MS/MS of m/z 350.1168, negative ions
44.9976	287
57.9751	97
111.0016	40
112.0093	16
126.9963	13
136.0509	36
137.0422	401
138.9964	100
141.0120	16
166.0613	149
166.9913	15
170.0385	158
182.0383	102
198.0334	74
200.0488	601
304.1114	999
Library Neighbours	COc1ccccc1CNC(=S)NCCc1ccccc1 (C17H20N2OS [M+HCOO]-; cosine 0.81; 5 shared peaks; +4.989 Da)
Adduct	[M+HCOO]-
Candidate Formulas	C17H20ClNO2 (+1.1 ppm), C16H20NO3P (+1.7 ppm), C7H18ClF2N7O2 (+2.4 ppm), C14H21ClFNO3 (-2.6 ppm), C15H19N3O2S (-3.9 ppm); 20 CHNOPSFCl formulas within 5 ppm
Formula	C15H19N3O2S
Smiles	CNC(=O)Cn1c(CO)cnc1SCc1ccccc1C
Instrument	Orbitrap ID-X
Collision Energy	stepped or merged NCE 15/20/60
